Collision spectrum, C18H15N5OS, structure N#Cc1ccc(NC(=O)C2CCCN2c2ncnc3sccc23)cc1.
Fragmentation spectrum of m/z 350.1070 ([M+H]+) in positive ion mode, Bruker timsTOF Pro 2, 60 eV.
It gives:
# Strong (> 30 %)
136.0094 [C6H4N2S+], 150.0256, 176.0284 [C8H6N3S+], 177.0362
# Medium (5–30 %)
108.9985, 123.0142, 124.0098, 135.0021 [C6H3N2S+], 164.0291 [C7H6N3S+], 175.0331 [C9H7N2S+], 204.0599 [C10H10N3S+]
